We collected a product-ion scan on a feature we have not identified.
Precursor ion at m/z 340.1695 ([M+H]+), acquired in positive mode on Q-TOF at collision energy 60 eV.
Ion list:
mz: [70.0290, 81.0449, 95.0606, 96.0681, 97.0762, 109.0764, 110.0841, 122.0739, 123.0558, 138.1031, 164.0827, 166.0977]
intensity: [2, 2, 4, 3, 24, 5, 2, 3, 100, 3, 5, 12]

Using [M+H]+, the arithmetic 340.1695 - 1.0073 gives 339.1622 Da for M.
Formula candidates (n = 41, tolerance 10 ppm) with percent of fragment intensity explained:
C14H19F2N7O +0.9 ppm, 100%
C16H23ClFN5 -1.1 ppm, 100%
C16H25N3O3S +1.7 ppm, 100%
Peak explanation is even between C16H25N3O3S and C14H19F2N7O. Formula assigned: C16H25N3O3S (+1.7 ppm, RDBE 6).
Peak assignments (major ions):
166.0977 C8H12N3O+, loss of C8H14O2S
164.0827 C8H10N3O+, loss of C8H16O2S
123.0558 C6H7N2O+, loss of C10H19NO2S
97.0762 C5H9N2+, loss of C11H17NO3S
95.0606 C5H7N2+, loss of C11H19NO3S
Fragment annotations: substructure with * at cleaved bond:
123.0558 *C(=O)c1cc(C)nn1C
97.0762 *c1cc(C)nn1C
95.0606 *c1cc(C)nn1C
Everything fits Cc1cc(C(=O)N(C2CCCCC2)C2CCS(=O)(=O)C2)n(C)n1, a C16H25N3O3S molecule.
